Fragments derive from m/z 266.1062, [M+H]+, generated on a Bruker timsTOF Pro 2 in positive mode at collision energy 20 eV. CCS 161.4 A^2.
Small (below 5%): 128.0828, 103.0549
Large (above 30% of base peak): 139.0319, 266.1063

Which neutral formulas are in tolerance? C6H15F4N5S (+1.9 ppm), C13H16ClN3O (+2.8 ppm), C6H10F3N9 (-8.3 ppm), C9H20N3O2PS (-9.3 ppm); 20 CHNOPSFCl formulas within 10 ppm
Which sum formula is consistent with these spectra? C13H16ClN3O
Unsaturation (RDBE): 7
Please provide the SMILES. Cc1ccc(Cl)cc1CNc1nnc(C(C)C)o1
